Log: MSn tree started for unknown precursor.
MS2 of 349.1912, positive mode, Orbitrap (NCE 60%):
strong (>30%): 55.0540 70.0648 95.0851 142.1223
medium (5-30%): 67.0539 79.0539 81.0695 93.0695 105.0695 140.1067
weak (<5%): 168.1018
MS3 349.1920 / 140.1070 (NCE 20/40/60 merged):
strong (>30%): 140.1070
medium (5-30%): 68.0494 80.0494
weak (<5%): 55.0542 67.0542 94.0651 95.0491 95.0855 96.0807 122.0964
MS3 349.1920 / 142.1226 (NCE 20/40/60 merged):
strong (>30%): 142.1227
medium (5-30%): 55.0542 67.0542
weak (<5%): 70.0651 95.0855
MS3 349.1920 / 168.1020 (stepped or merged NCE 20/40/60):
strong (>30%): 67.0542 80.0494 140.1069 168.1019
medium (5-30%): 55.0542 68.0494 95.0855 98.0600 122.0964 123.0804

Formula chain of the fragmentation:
C19H26FN2O3+, minus C11H12FNO2 gives C8H14NO+
C19H26FN2O3+, minus C11H10FNO2 gives C8H16NO+
C19H26FN2O3+, minus C10H12FNO gives C9H14NO2+
adduct: [M+H]+
formula: C19H25FN2O3
smiles: O=C(Nc1cc(F)ccc1OCC1CC1)N1CCC(C2CCOC2)C1
